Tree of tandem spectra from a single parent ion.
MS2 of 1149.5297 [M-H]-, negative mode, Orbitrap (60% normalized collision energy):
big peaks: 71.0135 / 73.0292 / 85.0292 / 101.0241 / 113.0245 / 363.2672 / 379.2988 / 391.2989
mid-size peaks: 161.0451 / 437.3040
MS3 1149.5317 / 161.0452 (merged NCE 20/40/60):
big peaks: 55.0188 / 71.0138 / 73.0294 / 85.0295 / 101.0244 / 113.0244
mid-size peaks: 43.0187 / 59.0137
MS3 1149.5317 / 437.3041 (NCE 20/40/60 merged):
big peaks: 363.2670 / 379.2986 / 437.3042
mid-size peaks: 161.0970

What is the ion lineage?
C54H85O26-, minus C48H76O21 gives C6H9O5-
C54H85O26-, minus C25H44O23 gives C29H41O3-
- Based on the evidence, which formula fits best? C54H86O26
- Which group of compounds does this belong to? Prenol lipids / Terpene glycosides
- Canonical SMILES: CC1OC(OC2C(CO)OC(OCC3OC(OC(=O)C45CCC6(C)C(=CCC7C8(C)CC(O)C(O)C(C)(C(=O)O)C8CCC76C)C4CC(C)(C)CC5O)C(OC4OC(CO)C(O)C(O)C4O)C(O)C3O)C(O)C2O)C(O)C(O)C1O
